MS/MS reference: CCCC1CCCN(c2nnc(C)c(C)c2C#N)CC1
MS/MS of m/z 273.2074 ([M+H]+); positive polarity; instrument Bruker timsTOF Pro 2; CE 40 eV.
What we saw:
[69.0701,5](C5H9+) [83.0858,4](C6H11+) [91.0293,3] [93.0448,3] [133.0633,5](C7H7N3+) [134.0717,13](C7H8N3+) [149.0827,54](C7H9N4+) [161.0826,100](C8H9N4+) [175.0984,10](C9H11N4+) [189.1137,2](C10H13N4+) [273.2074,12](C16H25N4+)
Collision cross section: 168.6
